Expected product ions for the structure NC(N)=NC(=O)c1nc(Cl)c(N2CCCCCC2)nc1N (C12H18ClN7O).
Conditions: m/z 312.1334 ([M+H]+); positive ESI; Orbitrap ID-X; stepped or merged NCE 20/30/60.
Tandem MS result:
strong (>30%): 129.0214 183.0686 253.0854 [C11H14ClN4O+] 271.0960 [C9H14ClN7O+] 312.1339 [C12H19ClN7O+]
medium (5-30%): 147.0918 227.1062 [C10H16ClN4+]
weak (<5%): 55.0543 [C4H7+] 79.0542 [C6H7+] 115.0058 148.0996 155.0372
